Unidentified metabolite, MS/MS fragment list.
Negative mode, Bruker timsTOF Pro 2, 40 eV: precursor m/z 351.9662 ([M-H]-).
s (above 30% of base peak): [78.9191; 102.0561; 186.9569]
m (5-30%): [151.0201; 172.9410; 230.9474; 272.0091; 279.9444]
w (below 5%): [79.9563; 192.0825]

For [M-H]- the neutral molecule weighs 351.9662 + 1.0073 = 352.9735.
Elemental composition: C11H13BrFNO4S, +0.6 ppm, RDBE 5.
Reading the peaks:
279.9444 C8H8BrFNO2S-, loss of C3H4O2
186.9569 C7H5BrF-, loss of C4H7NO4S
172.9410 C6H3BrF-, loss of C5H9NO4S
102.0561 C4H8NO2-, loss of C7H4BrFO2S
79.9563 O3S-, loss of C11H12BrFNO
78.9191 Br-, loss of C11H12FNO4S; bromide
Substructures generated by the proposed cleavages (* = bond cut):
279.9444 *N(C)S(=O)(=O)Cc1ccc(Br)c(F)c1
186.9569 *Cc1ccc(Br)c(F)c1
172.9410 *c1ccc(Br)c(F)c1
102.0561 *N(C)C(C)C(=O)O
The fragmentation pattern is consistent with CC(C(=O)O)N(C)S(=O)(=O)Cc1ccc(Br)c(F)c1, formula C11H13BrFNO4S.
